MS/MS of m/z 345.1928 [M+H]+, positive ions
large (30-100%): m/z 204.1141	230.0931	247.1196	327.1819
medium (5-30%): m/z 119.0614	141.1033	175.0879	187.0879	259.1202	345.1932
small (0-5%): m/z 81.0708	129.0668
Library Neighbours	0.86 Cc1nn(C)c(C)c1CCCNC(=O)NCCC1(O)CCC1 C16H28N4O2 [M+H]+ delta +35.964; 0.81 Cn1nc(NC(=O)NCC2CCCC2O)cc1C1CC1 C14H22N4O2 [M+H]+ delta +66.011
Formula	C18H24N4O3
Fragments	327.1819 C18H23N4O2+, 247.1196 C12H15N4O2+, 230.0931 C12H12N3O2+, 204.1141 C11H14N3O+, 187.0879 C11H11N2O+, 175.0879 C10H11N2O+, 141.1033 C7H13N2O+, 119.0614 C7H7N2+
Smiles	CC(CNC(=O)NCCC1(O)CCC1)c1nc(-c2ccccc2)no1
Instrument	Bruker timsTOF Pro 2
Collision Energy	20 eV
Ccs	185.9
